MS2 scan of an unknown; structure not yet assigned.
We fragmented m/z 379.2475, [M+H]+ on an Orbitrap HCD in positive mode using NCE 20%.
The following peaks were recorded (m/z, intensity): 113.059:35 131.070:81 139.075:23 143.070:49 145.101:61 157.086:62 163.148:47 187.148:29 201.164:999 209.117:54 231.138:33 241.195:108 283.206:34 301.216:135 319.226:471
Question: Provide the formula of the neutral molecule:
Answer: C22H34O5
Question: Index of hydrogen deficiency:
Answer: 6
Question: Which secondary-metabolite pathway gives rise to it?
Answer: Terpenoids > Diterpenoids
Question: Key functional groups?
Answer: carboxylic acid, ester
Question: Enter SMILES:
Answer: CC(=O)OCC1=CCC2C(C)(C)CCCC2(C)C12CCC(C)(CC(=O)O)O2
Question: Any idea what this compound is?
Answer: 17-Acetoxygrindelic acid
